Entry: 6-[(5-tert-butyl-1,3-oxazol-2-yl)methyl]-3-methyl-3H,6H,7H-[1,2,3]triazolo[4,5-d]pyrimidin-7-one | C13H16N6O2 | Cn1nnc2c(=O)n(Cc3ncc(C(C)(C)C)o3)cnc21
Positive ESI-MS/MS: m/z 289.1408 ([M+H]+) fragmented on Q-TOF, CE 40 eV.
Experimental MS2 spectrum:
68.050:48 77.039:52
79.055:212 80.050:87[C5H6N+]
81.058:170[C5H7N+] 84.045:24[C4H6NO+]
94.066:245[C6H8N+] 96.081:999[C6H10N+]
138.091:148[C8H12NO+]
